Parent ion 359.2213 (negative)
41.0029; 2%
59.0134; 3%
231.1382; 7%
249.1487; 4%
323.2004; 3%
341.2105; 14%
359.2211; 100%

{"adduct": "[M-H]-", "formula": "C22H32O4", "fragments": "341.2105 C22H29O3-, 249.1487 C15H21O3-, 231.1382 C15H19O2-", "neutral_losses": "H2O (water) to 341.2105", "diagnostic_ions": "59.0134 = acetate or sugar cross-ring ion", "class": "Fatty Acyls / Eicosanoids", "groups": "carboxylic acid, alcohol, alkyne", "smiles": "CC#CCC(C)C(O)C=CC1C(O)CC2CC(=CCCCC(=O)O)CC21", "name": "Iloprost", "instrument": "Orbitrap ID-X, MSn scans merged into one pseudo-MS2", "collision_energy": "NCE 20/40/45/60 merged"}
